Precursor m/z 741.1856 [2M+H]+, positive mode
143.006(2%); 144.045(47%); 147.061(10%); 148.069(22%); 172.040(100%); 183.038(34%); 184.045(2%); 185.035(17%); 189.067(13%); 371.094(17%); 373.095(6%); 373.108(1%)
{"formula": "C20H16ClFN2O2", "groups": "amide; benzene ring; pyridine; aryl fluoride; aryl chloride", "name": "1-oxo-N-[(1r,3r)-3-(3-chloro-4-fluorophenyl)cyclobutyl]-1,2-dihydroisoquinoline-3-carboxamide", "smiles": "O=c1[nH]c(C(=O)NC2CC(c3ccc(F)c(Cl)c3)C2)cc2ccccc12", "instrument": "Bruker timsTOF Pro 2", "collision_energy": "60 eV", "ccs": "277.4"}
